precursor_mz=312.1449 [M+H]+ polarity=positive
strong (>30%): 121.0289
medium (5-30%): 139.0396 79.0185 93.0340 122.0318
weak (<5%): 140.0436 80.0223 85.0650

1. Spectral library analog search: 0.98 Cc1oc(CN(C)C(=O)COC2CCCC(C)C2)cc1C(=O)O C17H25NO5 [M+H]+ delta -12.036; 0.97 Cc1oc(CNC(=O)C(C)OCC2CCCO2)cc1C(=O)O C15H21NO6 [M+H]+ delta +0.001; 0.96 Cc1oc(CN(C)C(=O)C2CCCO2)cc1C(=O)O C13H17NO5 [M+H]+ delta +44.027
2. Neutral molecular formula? C15H21NO6
3. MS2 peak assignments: 139.0396 C7H7O3+; 121.0289 C7H5O2+; 93.0340 C6H5O+; 79.0185 C5H3O+
4. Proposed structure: Cc1oc(CN(C)C(=O)COCC2CCCO2)cc1C(=O)O
5. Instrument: Bruker timsTOF Pro 2
6. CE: 60 eV
7. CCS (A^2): 173.6
